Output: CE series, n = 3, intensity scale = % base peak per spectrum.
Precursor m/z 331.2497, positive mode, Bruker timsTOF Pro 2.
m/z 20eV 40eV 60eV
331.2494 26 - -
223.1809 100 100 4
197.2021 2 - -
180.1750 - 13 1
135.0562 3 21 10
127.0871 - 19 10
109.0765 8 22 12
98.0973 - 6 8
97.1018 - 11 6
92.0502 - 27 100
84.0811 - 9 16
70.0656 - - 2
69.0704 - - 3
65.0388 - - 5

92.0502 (C6H6N+) becomes the base peak at high energy, while 223.1809 (C13H23N2O+) holds that role at low energy.
Fragmented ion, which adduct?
[M+H]+
Note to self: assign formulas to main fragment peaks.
223.1809 C13H23N2O+, 180.1750 C12H22N+, 135.0562 C7H7N2O+, 127.0871 C6H11N2O+, 109.0765 C6H9N2+, 97.1018 C7H13+, 92.0502 C6H6N+, 84.0811 C5H10N+
Composition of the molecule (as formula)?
C19H30N4O
Best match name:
1-[1-(cyclohexylmethyl)piperidin-4-yl]-3-[(pyridin-2-yl)methyl]urea
What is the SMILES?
O=C(NCc1ccccn1)NC1CCN(CC2CCCCC2)CC1
